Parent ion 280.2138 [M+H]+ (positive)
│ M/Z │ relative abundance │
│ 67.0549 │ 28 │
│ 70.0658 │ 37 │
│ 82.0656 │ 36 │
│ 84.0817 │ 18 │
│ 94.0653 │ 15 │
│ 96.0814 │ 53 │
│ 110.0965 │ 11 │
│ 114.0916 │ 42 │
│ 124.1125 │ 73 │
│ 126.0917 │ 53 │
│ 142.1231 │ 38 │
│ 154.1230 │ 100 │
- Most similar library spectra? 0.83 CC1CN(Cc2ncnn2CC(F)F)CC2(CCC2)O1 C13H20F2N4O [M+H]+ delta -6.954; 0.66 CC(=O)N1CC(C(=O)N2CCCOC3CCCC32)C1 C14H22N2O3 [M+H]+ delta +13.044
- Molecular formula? C14H25N5O
- Fragment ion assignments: 154.1230 C9H16NO+; 124.1125 C8H14N+; 96.0814 C6H10N+
- Functional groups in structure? tertiary amine; morpholine
- Suggested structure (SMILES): CC1CN(Cc2nnnn2C(C)(C)C)CC2(CCC2)O1
- Instrument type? Bruker timsTOF Pro 2
- Collision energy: 60 eV
- CCS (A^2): 171.8
